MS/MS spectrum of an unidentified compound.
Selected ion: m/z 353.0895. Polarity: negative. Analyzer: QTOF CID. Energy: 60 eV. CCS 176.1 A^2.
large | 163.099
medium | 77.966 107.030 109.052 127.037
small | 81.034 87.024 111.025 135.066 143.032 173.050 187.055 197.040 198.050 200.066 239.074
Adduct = [M-H]-
Fragments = 163.099 C8H11N4-, 127.037 C7H5F2-, 109.052 C4H5N4-, 107.030 C7H4F-, 77.966 NO2S-
Formula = C15H16F2N4O2S
Smiles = Cc1cc(F)c(S(=O)(=O)Nc2cncc(N3CCCC3)n2)cc1F
